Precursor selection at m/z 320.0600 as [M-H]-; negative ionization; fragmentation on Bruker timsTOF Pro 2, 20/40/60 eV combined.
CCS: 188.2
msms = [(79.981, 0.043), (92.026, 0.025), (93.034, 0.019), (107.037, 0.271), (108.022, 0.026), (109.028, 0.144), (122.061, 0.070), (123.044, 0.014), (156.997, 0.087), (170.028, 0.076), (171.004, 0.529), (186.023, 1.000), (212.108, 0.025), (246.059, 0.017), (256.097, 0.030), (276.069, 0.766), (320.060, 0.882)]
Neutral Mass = 321.0671
Formula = C15H15NO5S
Fragments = 276.069 C14H14NO3S-; 186.023 C7H8NO3S-; 170.028 C7H8NO2S-; 156.997 C6H5O3S-; 122.061 C7H8NO-
Smiles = O=S(=O)(NCc1ccc(C(=O)O)cc1)c1cccc(OC)c1
Name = 4-[(3-methoxybenzenesulfonamido)methyl]benzoic acid
